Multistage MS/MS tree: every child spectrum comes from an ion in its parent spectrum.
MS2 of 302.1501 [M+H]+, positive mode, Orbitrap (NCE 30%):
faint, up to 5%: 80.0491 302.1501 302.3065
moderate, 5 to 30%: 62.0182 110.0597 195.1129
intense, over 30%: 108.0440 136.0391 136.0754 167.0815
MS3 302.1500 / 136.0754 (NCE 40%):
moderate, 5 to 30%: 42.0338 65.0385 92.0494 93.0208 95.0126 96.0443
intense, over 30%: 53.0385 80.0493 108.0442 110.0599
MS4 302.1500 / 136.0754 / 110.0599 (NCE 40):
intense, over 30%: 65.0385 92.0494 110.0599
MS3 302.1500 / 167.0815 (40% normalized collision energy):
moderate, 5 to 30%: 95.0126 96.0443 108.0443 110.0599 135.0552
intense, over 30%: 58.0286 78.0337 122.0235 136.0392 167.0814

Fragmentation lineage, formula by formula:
C16H20N3O3+, minus C8H10N2O2 gives C8H10NO+, minus C2H2 gives C6H8NO+
C16H20N3O3+, minus C8H9NO gives C8H11N2O2+
Formula: C16H19N3O3
Smiles: CCOc1ncccc1CN(C)C(=O)c1ccc(OC)nc1
Name: N-[(2-ETHOXYPYRIDIN-3-YL)METHYL]-6-METHOXY-N-METHYLPYRIDINE-3-CARBOXAMIDE
